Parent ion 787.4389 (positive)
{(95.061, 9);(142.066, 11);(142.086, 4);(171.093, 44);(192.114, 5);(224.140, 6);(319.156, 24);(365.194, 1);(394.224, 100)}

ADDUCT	[2M+H]+
FORMULA	C22H27N5O2
PRECURSOR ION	C44H55N10O4+
SMILES	N1(CCOC)C(=O)CC(CNCc2ccc3ncccc3c2)C1c1cnn(C)c1
INSTRUMENT	Bruker timsTOF Pro 2
COLLISION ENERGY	stepped 20/40/60 eV
CCS	276.6
